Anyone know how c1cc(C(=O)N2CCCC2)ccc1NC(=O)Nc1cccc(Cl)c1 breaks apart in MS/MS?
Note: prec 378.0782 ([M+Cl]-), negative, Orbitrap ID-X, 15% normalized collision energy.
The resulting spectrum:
MAJOR, above 30% of base peak: m/z 342.101, 189.103
MODERATE, 5-30%: m/z 378.078, 126.012
